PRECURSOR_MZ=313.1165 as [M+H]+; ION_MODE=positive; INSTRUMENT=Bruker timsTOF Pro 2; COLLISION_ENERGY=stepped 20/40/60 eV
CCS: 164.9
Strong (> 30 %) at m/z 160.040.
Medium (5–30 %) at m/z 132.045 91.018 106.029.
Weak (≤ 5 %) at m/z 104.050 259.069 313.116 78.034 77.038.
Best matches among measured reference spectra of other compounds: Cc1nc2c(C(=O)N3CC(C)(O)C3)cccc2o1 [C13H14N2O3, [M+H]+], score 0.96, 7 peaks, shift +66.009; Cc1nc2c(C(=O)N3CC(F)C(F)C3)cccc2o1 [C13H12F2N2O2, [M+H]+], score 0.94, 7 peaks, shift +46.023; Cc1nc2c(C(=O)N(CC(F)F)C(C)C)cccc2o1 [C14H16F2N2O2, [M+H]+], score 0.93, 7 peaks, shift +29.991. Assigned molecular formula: C15H15F3N2O2. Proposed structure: Cc1nc2c(C(=O)N(CC(F)(F)F)C3CCC3)cccc2o1. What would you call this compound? N-cyclobutyl-2-methyl-N-(2,2,2-trifluoroethyl)-1,3-benzoxazole-4-carboxamide.
